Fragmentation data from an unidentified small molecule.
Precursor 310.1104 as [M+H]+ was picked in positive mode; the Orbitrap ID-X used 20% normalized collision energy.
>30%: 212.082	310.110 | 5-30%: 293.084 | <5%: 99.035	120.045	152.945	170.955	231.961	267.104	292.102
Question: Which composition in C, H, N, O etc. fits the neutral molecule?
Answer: C16H12FN5O
Question: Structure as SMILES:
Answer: CC1(c2ncncc2F)NC(=O)c2cc(-c3cn[nH]c3)ccc21
